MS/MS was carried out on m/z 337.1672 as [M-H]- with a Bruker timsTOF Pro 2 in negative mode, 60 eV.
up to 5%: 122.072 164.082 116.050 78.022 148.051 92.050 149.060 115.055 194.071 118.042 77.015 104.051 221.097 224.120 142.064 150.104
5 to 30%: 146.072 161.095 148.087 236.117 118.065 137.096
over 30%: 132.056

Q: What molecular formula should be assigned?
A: C19H22N4O2
Q: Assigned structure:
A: Cc1cc(C(=O)Nc2cc(C(C)(C)C)nn2Cc2ccccc2)on1
